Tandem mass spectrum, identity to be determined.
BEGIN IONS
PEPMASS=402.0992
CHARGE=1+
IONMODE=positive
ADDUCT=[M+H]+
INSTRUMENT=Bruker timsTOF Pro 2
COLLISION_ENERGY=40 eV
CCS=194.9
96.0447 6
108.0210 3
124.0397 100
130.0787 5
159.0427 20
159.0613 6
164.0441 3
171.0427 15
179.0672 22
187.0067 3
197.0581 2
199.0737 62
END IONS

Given [M+H]+, one obtains M = 402.0992 - 1.0073 = 401.0919 Da.
Mass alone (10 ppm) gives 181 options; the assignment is C18H18F3NO4S, error +2.6 ppm, RDBE 9.
My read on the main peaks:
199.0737 C11H10F3+, loss of C7H9NO4S
187.0067 C7H7O4S+, loss of C11H12F3N
179.0672 C11H9F2+, loss of C7H10FNO4S
171.0427 C9H6F3+, loss of C9H13NO4S
159.0427 C8H6F3+, loss of C10H13NO4S
124.0397 C6H6NO2+, loss of C12H13F3O2S
108.0210 C6H4O2+, loss of C12H15F3NO2S
96.0447 C5H6NO+, loss of C13H13F3O3S
The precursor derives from 5-(methanesulfonylmethyl)-N-{1-[3-(trifluoromethyl)phenyl]cyclobutyl}furan-2-carboxamide (C18H18F3NO4S), SMILES CS(=O)(=O)Cc1ccc(C(=O)NC2(c3cccc(C(F)(F)F)c3)CCC2)o1.
